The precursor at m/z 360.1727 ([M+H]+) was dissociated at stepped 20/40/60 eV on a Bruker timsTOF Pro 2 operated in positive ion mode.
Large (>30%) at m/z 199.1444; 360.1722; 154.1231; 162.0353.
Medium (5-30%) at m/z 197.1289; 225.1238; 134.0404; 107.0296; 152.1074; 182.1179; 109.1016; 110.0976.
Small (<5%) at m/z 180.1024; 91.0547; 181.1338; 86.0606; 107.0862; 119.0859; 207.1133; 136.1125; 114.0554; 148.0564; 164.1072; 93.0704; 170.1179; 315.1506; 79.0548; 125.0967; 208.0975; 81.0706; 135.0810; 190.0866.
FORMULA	C19H22FN3O3
GROUPS	amide, benzene ring, indole, piperidine, aryl fluoride
SMILES	NC(=O)C1CCC(C2CCN(C(=O)c3cc4c(F)cccc4[nH]3)CC2)O1
